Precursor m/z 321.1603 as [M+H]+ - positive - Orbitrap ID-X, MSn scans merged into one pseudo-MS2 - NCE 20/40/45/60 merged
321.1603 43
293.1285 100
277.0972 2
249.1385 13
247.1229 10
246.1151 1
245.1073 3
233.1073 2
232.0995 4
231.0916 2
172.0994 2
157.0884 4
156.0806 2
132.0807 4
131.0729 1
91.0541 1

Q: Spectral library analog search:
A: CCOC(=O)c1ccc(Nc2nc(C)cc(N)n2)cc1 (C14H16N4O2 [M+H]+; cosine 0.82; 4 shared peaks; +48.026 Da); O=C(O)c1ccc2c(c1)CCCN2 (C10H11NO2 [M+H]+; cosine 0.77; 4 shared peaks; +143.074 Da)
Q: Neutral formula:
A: C20H20N2O2
Q: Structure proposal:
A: CCOC(=O)c1cccc(Nc2cc(C)nc3ccc(C)cc23)c1
Q: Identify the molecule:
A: ethyl 3-[(2,6-dimethylquinolin-4-yl)amino]benzoate
